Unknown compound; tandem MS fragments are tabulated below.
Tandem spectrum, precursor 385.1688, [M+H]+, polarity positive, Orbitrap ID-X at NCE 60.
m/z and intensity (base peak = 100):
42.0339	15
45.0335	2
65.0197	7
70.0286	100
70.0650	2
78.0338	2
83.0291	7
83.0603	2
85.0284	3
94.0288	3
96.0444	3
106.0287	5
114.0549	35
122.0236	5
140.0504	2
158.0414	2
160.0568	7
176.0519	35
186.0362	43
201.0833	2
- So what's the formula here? C17H22F2N4O4
- Compound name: 4-{4-[2-(2,2-difluoroethoxy)pyridine-4-carbonyl]piperazine-1-carbonyl}morpholine
- Proposed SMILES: O=C(c1ccnc(OCC(F)F)c1)N1CCN(C(=O)N2CCOCC2)CC1
